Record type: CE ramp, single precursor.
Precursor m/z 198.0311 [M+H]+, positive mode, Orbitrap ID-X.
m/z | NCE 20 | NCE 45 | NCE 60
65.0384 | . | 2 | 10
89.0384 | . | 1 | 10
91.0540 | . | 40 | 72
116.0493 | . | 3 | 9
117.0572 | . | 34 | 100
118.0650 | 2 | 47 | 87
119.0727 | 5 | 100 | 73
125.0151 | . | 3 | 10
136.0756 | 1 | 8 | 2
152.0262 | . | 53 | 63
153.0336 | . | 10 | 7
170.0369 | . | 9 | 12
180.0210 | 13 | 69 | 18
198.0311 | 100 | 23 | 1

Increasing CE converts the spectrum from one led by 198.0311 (C9H9ClNO2+) to one led by 117.0572 (C8H7N+).
Assign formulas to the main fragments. 180.0210 C9H7ClNO+; 170.0369 C8H9ClNO+; 152.0262 C8H7ClN+; 119.0727 C8H9N+; 118.0650 C8H8N+; 117.0572 C8H7N+; 91.0540 C7H7+; 89.0384 C7H5+. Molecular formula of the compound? C9H8ClNO2. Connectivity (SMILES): O=C(O)c1cc2c(cc1Cl)NCC2.
